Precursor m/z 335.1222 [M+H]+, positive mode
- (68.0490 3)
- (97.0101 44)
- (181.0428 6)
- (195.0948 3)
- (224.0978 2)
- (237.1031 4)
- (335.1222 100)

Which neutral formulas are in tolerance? C17H19FN2O2S (-0.6 ppm), C15H21F2O4P (+1.1 ppm), C12H20ClFN6S (+2.0 ppm), C12H22F3O5P (-2.3 ppm), C25H15F (-2.6 ppm); 36 CHNOPSFCl formulas within 5 ppm. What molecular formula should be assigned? C17H19FN2O2S. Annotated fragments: 237.1031 C12H14FN2O2+, 181.0428 C8H9N2OS+, 97.0101 C5H5S+. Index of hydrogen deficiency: 9. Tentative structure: O=C(COc1ccc(F)cc1)NC1CCN(Cc2ccsc2)C1. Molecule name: 2-(4-fluorophenoxy)-N-{1-[(thiophen-3-yl)methyl]pyrrolidin-3-yl}acetamide. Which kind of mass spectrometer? Orbitrap ID-X. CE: NCE 20%.
